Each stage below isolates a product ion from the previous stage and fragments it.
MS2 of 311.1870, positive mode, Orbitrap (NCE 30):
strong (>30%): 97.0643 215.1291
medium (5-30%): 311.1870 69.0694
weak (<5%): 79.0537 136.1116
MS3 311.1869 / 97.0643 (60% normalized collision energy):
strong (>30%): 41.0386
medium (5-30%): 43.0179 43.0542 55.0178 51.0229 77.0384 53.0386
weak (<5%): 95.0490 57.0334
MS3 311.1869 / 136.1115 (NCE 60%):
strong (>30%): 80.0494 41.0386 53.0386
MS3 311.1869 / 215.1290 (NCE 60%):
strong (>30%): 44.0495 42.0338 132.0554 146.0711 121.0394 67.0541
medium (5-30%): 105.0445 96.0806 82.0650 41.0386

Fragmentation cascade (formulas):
C18H23N4O+, minus C12H14N4 gives C6H9O+
C18H23N4O+, minus C9H9N3O gives C9H14N+
C18H23N4O+, minus C6H8O gives C12H15N4+
{"adduct": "[M+H]+", "formula": "C18H22N4O", "smiles": "CC1(C)CC1C(=O)N1CC2CN(c3ccc(C#N)cn3)CC2C1"}
